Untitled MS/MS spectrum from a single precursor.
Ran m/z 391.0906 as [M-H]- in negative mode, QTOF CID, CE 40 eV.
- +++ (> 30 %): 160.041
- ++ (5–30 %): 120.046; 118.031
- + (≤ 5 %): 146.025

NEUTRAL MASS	392.0984
PRECURSOR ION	C19H14F3N2O4-
FRAGMENTS	160.041 C9H6NO2-
FORMULA	C19H15F3N2O4
RDBE	12
GROUPS	amide, imide, benzene ring, trifluoromethyl
SMILES	CN1C(=O)c2ccc(C(=O)NCc3ccc(OCC(F)(F)F)cc3)cc2C1=O
